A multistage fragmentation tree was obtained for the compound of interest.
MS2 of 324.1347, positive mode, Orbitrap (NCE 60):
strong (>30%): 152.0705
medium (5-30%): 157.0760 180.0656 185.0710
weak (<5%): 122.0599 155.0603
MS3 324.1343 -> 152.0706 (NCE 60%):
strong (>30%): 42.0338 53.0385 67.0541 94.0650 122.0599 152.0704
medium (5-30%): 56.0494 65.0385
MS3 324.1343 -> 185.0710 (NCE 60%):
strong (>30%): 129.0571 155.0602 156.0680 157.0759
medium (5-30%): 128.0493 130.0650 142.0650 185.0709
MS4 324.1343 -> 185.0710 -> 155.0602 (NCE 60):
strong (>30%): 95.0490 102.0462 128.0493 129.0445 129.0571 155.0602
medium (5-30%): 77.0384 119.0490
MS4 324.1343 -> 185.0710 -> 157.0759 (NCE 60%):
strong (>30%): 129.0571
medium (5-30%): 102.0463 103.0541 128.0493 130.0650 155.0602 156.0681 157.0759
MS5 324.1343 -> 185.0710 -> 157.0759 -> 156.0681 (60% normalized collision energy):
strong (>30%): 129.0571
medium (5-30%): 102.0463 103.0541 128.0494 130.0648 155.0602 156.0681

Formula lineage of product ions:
C18H18N3O3+ -(C10H8N2O)-> C8H10NO2+
C18H18N3O3+ -(C7H9NO2)-> C11H9N2O+ -(CH2O)-> C10H7N2+
C18H18N3O3+ -(C7H9NO2)-> C11H9N2O+ -(CO)-> C10H9N2+ -(H)-> C10H8N2+
1. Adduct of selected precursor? [M+H]+
2. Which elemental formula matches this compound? C18H17N3O3
3. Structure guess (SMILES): Cc1cc(=O)c(OCC(=O)Nc2cccc3cccnc23)cn1C
